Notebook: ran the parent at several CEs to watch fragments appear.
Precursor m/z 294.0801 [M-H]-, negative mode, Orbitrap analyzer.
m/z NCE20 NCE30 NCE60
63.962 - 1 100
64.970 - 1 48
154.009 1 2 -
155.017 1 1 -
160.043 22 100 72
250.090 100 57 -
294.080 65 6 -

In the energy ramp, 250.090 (C13H16NO2S-) starts as the base peak and 63.962 (O2S-) ends as it.
Main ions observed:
250.090 C13H16NO2S-, 160.043 C6H10NO2S-, 64.970 HO2S-, 63.962 O2S-
What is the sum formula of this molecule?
C14H17NO4S
What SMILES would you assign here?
Cc1ccc(S(=O)(=O)N2CC3CCC2C3)cc1C(=O)O
